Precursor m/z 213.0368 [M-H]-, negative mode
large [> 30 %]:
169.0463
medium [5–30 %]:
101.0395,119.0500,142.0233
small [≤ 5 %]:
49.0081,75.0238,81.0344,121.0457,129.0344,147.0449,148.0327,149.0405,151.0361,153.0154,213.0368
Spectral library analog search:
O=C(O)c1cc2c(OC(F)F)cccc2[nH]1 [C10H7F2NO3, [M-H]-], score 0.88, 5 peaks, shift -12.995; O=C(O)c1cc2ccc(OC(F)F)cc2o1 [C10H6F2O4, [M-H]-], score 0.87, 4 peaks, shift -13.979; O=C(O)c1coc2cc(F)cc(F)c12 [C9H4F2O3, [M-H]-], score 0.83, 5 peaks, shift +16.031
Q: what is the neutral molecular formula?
C10H8F2O3
What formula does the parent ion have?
C10H7F2O3-
What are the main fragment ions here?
169.0463 C9H7F2O-; 142.0233 C7H4F2O-; 119.0500 C8H7O-
What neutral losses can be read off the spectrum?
CO2 (carbon dioxide) to 169.0463
Structural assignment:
O=C(O)C1COc2c(F)cc(F)cc2C1
MS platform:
Orbitrap ID-X, MSn scans merged into one pseudo-MS2
Which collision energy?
merged NCE 15/20/40/60
